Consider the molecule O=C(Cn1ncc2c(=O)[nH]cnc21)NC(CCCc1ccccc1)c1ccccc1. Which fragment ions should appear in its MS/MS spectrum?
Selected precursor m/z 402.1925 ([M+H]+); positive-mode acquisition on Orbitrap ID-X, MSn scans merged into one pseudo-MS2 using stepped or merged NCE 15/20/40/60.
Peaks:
m/z	интенсивность	отнесение
131.0853	100	C10H11+
194.0674	64	C7H8N5O2+
91.0541	57	C7H7+
149.0457	41	C6H5N4O+
137.0457	23	C5H5N4O+
65.0385	12
119.0352	8	C5H3N4+
116.0620	7	C9H8+
115.0542	7	C9H7+
129.0697	5	C10H9+
120.0192	5	C5H2N3O+
117.0695	5	C9H9+
122.0348	4
94.0400	4
177.0408	3	C7H5N4O2+
64.0182	3
